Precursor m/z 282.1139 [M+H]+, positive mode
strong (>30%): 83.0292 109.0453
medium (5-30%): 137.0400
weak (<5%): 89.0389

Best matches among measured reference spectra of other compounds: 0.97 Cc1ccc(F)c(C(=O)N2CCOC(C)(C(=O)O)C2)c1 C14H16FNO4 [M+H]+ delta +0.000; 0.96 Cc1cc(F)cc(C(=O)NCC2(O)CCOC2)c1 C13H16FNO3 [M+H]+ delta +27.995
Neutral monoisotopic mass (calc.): 281.1063
Q: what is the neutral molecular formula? C14H16FNO4
Identify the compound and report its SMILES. OC1(C(=O)O)CCN(C(=O)c2ccc(F)cc2C)CC1
Instrument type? Bruker timsTOF Pro 2
Which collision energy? 60 eV
Collision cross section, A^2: 161.8
